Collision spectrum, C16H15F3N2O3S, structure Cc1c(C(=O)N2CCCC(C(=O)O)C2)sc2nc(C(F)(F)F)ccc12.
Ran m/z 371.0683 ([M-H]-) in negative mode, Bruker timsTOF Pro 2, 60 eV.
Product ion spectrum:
<peaks>
155.991  10
170.022  17
175.998  25 C9H3FNS-
184.038  29
196.004  100 C9H4F2NS-
215.002  48
216.010  83
</peaks>
Ion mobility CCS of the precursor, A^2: 182.3
